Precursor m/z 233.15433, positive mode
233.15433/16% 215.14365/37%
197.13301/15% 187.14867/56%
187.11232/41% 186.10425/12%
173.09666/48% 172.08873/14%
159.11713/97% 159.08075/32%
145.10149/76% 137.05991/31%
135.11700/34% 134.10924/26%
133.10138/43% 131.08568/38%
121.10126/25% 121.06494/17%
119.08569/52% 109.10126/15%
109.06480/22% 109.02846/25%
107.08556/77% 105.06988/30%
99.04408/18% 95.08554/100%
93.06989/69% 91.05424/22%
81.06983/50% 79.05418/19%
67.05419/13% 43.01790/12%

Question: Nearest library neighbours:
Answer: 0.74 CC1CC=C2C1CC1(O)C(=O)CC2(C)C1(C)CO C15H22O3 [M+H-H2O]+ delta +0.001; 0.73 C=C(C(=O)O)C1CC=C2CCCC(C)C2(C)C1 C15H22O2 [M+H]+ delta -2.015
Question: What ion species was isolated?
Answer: [M+H-H2O]+
Question: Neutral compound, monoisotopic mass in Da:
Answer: 250.1569
Question: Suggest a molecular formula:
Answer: C15H22O3
Question: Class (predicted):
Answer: Lipids and lipid-like molecules > Prenol lipids > Terpene lactones
Question: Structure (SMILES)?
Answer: C=CC(C)(O)CCC=C(C)C1CC=C(C)C(=O)O1
Question: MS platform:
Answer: Orbitrap ID-X
Question: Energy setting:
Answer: 30% (normalized)
